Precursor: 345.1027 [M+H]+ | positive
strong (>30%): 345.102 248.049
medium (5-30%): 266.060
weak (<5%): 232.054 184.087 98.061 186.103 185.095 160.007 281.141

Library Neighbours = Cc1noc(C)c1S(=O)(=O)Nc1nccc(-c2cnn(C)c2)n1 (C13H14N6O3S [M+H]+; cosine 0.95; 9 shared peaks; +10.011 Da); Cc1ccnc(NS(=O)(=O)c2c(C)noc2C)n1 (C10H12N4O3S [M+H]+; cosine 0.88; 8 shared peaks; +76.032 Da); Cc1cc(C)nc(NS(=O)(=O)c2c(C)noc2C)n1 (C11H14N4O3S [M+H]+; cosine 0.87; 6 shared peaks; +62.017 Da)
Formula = C16H16N4O3S
Fragments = 248.049 C11H10N3O2S+, 232.054 C11H10N3OS+, 184.087 C11H10N3+, 98.061 C5H8NO+
Smiles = Cc1cnc(NS(=O)(=O)c2c(C)noc2C)nc1-c1ccccc1
Instrument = Bruker timsTOF Pro 2
Collision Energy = 20 eV
